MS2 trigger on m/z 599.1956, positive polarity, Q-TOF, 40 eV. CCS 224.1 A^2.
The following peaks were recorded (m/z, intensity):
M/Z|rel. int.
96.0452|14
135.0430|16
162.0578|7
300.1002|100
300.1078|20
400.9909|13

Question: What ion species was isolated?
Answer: [2M+H]+
Question: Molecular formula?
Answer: C12H17N3O4S
Question: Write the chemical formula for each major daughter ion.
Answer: 300.1002 C12H18N3O4S+; 162.0578 C6H12NO2S+; 96.0452 C5H6NO+
Question: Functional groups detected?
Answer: amide, sulfonamide, pyridine, piperidine
Question: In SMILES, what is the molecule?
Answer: N1(S(C)(=O)=O)CCCC(NC(=O)c2cccnc2O)C1
Question: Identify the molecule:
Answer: 2-hydroxy-N-(1-methanesulfonylpiperidin-3-yl)pyridine-3-carboxamide
